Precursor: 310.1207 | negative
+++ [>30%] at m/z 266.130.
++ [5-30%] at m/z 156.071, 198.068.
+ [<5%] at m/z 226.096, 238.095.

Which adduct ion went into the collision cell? [M-H]-. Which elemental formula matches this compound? C17H17N3O3. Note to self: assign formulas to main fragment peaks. 266.130 C16H16N3O-; 198.068 C11H8N3O-; 156.071 C10H8N2-. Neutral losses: CO2 (carbon dioxide) to 266.130. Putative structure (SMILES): C1CC12CC2C(=O)NCc1cccc(-n2ccc(C(=O)O)n2)c1. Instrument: Bruker timsTOF Pro 2. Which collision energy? 20 eV. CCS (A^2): 185.1.
